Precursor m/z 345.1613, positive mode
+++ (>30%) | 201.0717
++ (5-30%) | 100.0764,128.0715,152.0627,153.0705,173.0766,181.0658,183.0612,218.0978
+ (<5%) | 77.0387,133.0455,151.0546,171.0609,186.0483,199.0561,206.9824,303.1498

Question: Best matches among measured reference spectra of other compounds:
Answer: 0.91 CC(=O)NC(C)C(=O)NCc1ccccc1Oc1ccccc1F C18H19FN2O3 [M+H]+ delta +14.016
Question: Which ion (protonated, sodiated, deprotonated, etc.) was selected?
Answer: [M+H]+
Question: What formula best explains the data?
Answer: C19H21FN2O3
Question: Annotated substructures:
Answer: amide, benzene ring, aryl fluoride
Question: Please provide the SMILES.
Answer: CC(=O)NC(C)(C)C(=O)NCc1ccccc1Oc1ccccc1F
Question: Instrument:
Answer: Bruker timsTOF Pro 2
Question: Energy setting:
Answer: 20/40/60 eV combined
Question: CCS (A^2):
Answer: 178.1
